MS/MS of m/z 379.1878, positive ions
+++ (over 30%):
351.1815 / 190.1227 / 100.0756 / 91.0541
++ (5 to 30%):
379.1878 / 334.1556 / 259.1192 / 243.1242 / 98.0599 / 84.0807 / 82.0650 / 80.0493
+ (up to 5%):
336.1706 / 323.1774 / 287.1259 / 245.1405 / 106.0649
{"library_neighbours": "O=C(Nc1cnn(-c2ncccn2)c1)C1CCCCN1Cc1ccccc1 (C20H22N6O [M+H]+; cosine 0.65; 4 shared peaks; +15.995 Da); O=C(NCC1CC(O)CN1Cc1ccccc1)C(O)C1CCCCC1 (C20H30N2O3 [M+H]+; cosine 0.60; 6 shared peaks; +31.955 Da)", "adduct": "[M+H]+", "candidate_formulas": "C11H24FN10O2P (0.0 ppm), C20H22N6O2 (+0.3 ppm), C16H27FN2O7 (+0.8 ppm), C10H29ClFN8O2P (-4.9 ppm); 40 CHNOPSFCl formulas within 5 ppm", "formula": "C20H22N6O2", "fragments": "190.1227 C12H16NO+; 100.0756 C5H10NO+; 98.0599 C5H8NO+; 91.0541 C7H7+; 82.0650 C5H8N+", "rdbe": "13", "groups": "amide; tertiary amine; benzene ring; pyrrolidine", "smiles": "O=C(CN1CCC(OCc2ccccc2)C1)Nc1cccc(-c2nn[nH]n2)c1", "instrument": "Orbitrap ID-X", "collision_energy": "20% (normalized)"}
